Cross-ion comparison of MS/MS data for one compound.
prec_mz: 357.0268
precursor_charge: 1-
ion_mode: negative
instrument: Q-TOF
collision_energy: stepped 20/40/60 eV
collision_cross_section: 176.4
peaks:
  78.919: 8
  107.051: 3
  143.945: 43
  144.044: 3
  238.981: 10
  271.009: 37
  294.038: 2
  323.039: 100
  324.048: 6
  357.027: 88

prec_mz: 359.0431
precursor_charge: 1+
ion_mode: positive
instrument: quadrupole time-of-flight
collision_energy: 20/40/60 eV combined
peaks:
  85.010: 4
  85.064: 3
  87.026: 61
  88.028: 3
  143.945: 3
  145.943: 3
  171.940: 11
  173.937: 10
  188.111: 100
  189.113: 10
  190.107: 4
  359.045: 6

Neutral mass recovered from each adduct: 358.0341 from 357.0268 as [M-H]-, 358.0358 from 359.0431 as [M+H]+.
FORMULA	C14H19BrN2O2S
FRAGMENTS	from the [M+H]+ precursor, 188.111 C9H18NOS+; 171.940 C5H3BrNO+; 143.945 C4H3BrN+; 87.026 C4H7S+; 85.010 C4H5S+
SMILES	O=C(c1cc(Br)c[nH]1)N(CC1CCCO1)C1CCSC1
NAME	4-bromo-N-[(oxolan-2-yl)methyl]-N-(thiolan-3-yl)-1H-pyrrole-2-carboxamide
